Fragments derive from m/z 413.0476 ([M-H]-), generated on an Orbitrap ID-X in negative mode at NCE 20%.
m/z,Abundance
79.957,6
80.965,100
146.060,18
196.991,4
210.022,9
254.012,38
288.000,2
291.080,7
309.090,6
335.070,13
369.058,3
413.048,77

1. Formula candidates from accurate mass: C15H20ClFO8S (-0.6 ppm), C16H18N2O7S2 (-1.6 ppm), C12H20ClF4N2O3PS (-2.0 ppm), C21H16Cl2N2O3 (+2.6 ppm); 140 CHNOPSFCl formulas within 5 ppm
2. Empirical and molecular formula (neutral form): C16H18N2O7S2
3. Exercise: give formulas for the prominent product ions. 254.012 C10H8NO5S-, 146.060 C9H8NO-, 80.965 HO3S-
4. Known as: Sulbenicillin
5. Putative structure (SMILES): CC1(C)SC2C(NC(=O)C(c3ccccc3)S(=O)(=O)O)C(=O)N2C1C(=O)O
